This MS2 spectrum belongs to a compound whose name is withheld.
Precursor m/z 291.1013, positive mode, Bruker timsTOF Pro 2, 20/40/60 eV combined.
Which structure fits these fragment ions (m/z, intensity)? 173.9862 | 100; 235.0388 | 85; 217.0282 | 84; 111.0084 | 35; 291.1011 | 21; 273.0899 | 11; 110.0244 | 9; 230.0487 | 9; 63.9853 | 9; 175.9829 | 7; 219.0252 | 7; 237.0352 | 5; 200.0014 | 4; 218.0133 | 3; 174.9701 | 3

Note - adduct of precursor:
[M+H]+
Can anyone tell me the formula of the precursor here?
C11H19N2O5S+
m/z 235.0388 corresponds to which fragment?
C7H11N2O5S+
Molecular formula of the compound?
C11H18N2O5S
SMILES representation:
CC(C)(C)NS(=O)(=O)c1ccc(C(=O)NCCO)o1
Which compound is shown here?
5-(tert-butylsulfamoyl)-N-(2-hydroxyethyl)furan-2-carboxamide
